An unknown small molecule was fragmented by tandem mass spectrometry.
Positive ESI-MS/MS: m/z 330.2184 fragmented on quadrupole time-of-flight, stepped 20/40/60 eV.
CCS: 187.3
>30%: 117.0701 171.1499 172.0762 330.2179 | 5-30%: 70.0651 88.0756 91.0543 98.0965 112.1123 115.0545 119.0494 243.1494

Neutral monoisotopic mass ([M+H]+): 330.2184 - 1.0073 = 329.2111 Da
There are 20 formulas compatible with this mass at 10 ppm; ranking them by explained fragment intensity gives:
C19H27N3O2 +2.4 ppm, 100%
C12H24FN9O +7.1 ppm, 76%
C24H27N -9.8 ppm, 55%
C9H25F2N9O2 +3.6 ppm, 54%
Going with C19H27N3O2 here - most fragments fit it, +2.4 ppm off, RDBE 8.
Breaking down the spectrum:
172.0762 C11H10NO+, loss of C8H18N2O
171.1499 C9H19N2O+, loss of C10H9NO
112.1123 C7H14N+, loss of C12H14N2O2
91.0543 C7H7+, loss of C12H21N3O2
88.0756 C4H10NO+, loss of C15H18N2O
Which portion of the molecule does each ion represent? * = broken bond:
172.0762 *Cc1ncc(-c2ccccc2C)o1
171.1499 *CN1CCN(CCO)C(C)(C)C1
91.0543 *c1ccccc1C
88.0756 *CCN(*)CCO
Identification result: 2-(2,2-dimethyl-4-{[5-(2-methylphenyl)-1,3-oxazol-2-yl]methyl}piperazin-1-yl)ethan-1-ol (C19H27N3O2) with SMILES Cc1ccccc1-c1cnc(CN2CCN(CCO)C(C)(C)C2)o1.
